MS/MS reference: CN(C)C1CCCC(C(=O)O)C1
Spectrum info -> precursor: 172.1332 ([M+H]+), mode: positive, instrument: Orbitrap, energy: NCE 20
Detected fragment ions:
- m/z 46.065, Int. 37 "C2H8N+"
- m/z 81.070, Int. 52 "C6H9+"
- m/z 109.065, Int. 12 "C7H9O+"
- m/z 127.075, Int. 27 "C7H11O2+"
- m/z 172.133, Int. 100 "C9H18NO2+"
